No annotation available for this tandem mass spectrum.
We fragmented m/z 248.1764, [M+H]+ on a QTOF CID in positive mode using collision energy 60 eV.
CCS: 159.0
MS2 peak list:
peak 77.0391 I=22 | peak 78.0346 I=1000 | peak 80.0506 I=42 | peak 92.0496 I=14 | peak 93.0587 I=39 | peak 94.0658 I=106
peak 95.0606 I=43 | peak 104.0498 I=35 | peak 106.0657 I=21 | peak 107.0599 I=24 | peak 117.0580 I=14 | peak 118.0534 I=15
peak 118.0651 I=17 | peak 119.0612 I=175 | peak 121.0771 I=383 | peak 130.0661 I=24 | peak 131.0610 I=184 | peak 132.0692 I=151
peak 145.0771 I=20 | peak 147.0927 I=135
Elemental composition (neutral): C14H21N3O
Canonical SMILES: OC(CN1CCN(c2ccccn2)CC1)C1CC1
